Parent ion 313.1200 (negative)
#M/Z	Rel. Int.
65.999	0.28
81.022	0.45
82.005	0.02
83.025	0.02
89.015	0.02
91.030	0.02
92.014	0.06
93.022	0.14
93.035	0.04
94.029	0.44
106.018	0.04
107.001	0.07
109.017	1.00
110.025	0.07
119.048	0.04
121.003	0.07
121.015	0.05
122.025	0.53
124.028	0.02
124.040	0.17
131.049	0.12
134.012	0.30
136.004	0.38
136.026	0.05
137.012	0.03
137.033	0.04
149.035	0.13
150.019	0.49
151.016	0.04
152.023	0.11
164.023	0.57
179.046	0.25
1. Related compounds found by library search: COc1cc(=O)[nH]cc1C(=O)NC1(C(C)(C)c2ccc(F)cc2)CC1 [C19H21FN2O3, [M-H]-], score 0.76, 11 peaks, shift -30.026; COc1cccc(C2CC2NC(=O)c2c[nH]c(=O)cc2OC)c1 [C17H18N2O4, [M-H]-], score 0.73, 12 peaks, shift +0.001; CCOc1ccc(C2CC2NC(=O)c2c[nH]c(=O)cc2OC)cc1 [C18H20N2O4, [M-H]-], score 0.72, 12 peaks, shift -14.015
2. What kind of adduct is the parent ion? [M-H]-
3. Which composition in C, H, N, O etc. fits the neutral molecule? C17H18N2O4
4. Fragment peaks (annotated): 164.023 C7H4N2O3-, 122.025 C6H4NO2-, 109.017 C5H3NO2-
5. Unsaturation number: 10
6. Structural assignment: COc1cc(=O)[nH]cc1C(=O)N1CCCC1c1ccc(O)cc1
7. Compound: 5-[2-(4-hydroxyphenyl)pyrrolidine-1-carbonyl]-4-methoxy-1,2-dihydropyridin-2-one
8. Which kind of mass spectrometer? Bruker timsTOF Pro 2
9. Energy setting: 60 eV
10. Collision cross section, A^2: 176.9
